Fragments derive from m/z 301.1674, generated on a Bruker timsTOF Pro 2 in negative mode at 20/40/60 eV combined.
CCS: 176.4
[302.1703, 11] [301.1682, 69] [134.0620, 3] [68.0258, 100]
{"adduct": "[M-H]-", "formula": "C16H22N4O2", "precursor_ion": "C16H21N4O2-", "fragments": "68.0258 C2H2N3-", "smiles": "CC(C)Oc1cccc(C(C)NC(=O)CCn2cncn2)c1"}
